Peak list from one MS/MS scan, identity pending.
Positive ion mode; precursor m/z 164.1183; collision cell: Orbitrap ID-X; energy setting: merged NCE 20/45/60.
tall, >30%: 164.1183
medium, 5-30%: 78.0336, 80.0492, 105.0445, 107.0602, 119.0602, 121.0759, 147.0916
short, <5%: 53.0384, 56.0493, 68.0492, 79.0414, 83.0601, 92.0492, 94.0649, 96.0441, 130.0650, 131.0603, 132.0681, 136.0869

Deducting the [M+H]+ adduct from the precursor gives 164.1183 - 1.0073 = 163.1110 Da.
C9H13N3 (+0.5 ppm, RDBE 5) is the single formula within the 5 ppm limit.
Working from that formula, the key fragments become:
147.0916 C9H11N2+, loss of ammonia (H3N)
132.0681 C8H8N2+, loss of CH6N
121.0759 C7H9N2+, loss of C2H5N
119.0602 C7H7N2+, loss of C2H7N
107.0602 C6H7N2+, loss of C3H7N
105.0445 C6H5N2+, loss of C3H9N
80.0492 C5H6N+, loss of C4H8N2
78.0336 C5H4N+, loss of C4H10N2
56.0493 C3H6N+, loss of C6H8N2
Observed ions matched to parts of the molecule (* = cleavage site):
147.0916 *C1CCN(c2cccnc2)C1
132.0681 *CCN(C*)c1cccnc1
80.0492 *c1cccnc1
78.0336 *c1cccnc1
Taken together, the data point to 1-(pyridin-3-yl)pyrrolidin-3-amine (C9H13N3; NC1CCN(c2cccnc2)C1).
